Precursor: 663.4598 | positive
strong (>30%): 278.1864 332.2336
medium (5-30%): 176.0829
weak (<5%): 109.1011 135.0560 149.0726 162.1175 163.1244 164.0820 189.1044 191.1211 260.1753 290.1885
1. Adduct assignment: [2M+H]+
2. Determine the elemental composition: C19H29N3O2
3. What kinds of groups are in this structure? amide; alcohol; pyridine; pyrrolidine
4. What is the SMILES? CN(CC1CC1)c1cc(C(=O)N2CC(C)(C)C(O)C2(C)C)ccn1
5. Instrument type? Bruker timsTOF Pro 2
6. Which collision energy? 60 eV
7. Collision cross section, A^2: 272.2
